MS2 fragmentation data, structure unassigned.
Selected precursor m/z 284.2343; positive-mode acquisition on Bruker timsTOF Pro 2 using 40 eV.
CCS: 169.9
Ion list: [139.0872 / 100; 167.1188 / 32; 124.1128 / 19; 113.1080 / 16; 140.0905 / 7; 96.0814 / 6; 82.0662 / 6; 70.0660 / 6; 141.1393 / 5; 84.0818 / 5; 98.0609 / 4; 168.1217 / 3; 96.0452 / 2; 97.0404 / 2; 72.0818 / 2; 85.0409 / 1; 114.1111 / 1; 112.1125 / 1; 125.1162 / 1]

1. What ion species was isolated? [M+H]+
2. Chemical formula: C15H29N3O2
3. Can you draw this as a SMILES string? COC(CNC(=O)N1CCC(N2CCCC2)C1)C(C)C
